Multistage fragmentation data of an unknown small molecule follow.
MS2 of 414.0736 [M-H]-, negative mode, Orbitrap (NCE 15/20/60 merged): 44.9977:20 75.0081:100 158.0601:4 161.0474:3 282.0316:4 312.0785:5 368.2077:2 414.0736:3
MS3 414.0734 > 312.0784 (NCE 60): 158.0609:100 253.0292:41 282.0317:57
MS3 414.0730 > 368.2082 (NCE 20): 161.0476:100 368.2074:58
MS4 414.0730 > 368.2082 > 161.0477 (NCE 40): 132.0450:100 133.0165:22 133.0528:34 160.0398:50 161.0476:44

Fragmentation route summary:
C21H17ClNO6- -(C3H2O4)-> C18H15ClNO2-
- What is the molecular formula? C21H18ClNO6
- Any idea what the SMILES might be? COc1ccc2c(c1)c(CC(=O)OCC(=O)O)c(C)n2C(=O)c1ccc(Cl)cc1
- What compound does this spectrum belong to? acemetacin
